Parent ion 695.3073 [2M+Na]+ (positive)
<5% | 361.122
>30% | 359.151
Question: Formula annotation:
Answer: C16H21FN4O3
Question: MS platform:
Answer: Bruker timsTOF Pro 2
Question: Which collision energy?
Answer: 40 eV
Question: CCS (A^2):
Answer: 255.5
